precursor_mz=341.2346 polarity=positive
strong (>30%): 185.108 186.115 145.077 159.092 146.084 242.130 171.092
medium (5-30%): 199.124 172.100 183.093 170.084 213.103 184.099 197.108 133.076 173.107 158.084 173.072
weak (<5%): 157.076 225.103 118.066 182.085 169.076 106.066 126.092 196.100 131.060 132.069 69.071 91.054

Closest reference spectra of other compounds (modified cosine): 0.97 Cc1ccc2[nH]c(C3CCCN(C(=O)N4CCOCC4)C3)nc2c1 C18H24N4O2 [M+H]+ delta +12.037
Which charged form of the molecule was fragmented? [M+H]+
Formulas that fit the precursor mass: C17H29FN4O2 (-0.4 ppm), C18H33N2O2P (-1.9 ppm), C12H30ClFN8 (+2.1 ppm), C20H28N4O (+3.0 ppm); 20 CHNOPSFCl formulas within 10 ppm
Formula: C20H28N4O
Groups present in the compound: urea; benzene ring; piperidine; imidazole
SMILES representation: Cc1ccc2[nH]c(C3CCCN(C(=O)N(C)C4CCCC4)C3)nc2c1
MS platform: Bruker timsTOF Pro 2
Energy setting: 60 eV
CCS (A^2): 186.3
